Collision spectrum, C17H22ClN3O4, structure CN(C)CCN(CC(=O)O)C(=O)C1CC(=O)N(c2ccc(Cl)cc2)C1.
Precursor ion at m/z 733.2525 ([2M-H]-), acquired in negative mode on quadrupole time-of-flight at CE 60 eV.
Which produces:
322.133 100 C16H21ClN3O2-
192.022 92 C10H7ClNO-
183.114 86 C9H15N2O2-
138.057 13 C7H8NO2-
222.033 13 C11H9ClNO2-
111.034 8
